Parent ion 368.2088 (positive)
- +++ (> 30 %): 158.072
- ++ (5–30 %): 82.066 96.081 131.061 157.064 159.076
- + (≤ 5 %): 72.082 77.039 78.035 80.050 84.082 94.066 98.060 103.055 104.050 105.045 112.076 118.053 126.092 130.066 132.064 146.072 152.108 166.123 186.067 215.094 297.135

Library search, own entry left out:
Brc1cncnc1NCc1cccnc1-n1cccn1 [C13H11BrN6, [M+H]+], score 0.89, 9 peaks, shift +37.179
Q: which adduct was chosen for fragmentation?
[M+H]+
How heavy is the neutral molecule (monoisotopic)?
367.2008
What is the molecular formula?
C20H25N5O2
Fragment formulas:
186.067 C10H8N3O+; 158.072 C9H8N3+; 104.050 C7H6N+; 96.081 C6H10N+; 82.066 C5H8N+
Which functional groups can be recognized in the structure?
amide, pyridine, piperidine, pyrrolidine, pyrazole
Which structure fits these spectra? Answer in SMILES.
c1cnccc1-c1ccnn1CC(=O)N1CCC(C(=O)N2CCCC2)CC1
Instrument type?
Bruker timsTOF Pro 2
Collision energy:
60 eV
Collision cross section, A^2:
190.5
